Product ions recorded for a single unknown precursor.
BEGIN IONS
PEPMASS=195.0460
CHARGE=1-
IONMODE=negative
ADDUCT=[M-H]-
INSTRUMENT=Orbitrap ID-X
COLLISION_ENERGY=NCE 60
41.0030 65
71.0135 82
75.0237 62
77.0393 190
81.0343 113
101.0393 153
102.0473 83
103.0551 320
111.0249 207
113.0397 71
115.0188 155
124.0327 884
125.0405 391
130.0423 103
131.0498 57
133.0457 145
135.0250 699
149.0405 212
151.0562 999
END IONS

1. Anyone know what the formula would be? C10H9FO3
2. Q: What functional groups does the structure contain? carboxylic acid; benzene ring; aryl fluoride
3. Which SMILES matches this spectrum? O=C(O)C1CCc2cc(F)ccc2O1
